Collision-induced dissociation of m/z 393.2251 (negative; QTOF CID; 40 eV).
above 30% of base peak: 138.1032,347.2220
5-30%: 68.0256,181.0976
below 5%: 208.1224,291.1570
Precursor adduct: [M+HCOO]-. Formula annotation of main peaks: 347.2220 C17H27N6O2-; 181.0976 C9H13N2O2-; 138.1032 C7H12N3-; 68.0256 C2H2N3-. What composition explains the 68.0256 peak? C2H2N3-. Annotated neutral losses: CH2O2 (formic acid from the adduct) to 347.2220. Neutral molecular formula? C17H28N6O2. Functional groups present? lactam; urea; piperidine. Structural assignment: CC(C)(C)N1CC(NC(=O)N2CCC(Cn3cncn3)CC2)CC1=O.
